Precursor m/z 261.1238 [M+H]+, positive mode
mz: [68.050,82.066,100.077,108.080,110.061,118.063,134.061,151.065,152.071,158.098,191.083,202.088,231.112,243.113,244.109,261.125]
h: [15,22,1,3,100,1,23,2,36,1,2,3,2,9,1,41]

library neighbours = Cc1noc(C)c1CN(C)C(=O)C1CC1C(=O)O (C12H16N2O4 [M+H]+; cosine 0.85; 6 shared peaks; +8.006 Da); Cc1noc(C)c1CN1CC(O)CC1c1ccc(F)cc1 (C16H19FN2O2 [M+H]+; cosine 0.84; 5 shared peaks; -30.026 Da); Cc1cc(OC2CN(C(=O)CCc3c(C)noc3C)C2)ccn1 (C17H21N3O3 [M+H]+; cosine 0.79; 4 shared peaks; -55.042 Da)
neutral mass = 260.1161
formula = C14H16N2O3
rdbe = 8
groups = carboxylic acid, aniline nitrogen, benzene ring
name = 4-{[(3,5-dimethyl-1,2-oxazol-4-yl)methyl]amino}-3-methylbenzoic acid
smiles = Cc1cc(C(=O)O)ccc1NCc1c(C)noc1C
instrument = Bruker timsTOF Pro 2
collision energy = 20 eV
ccs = 164.6
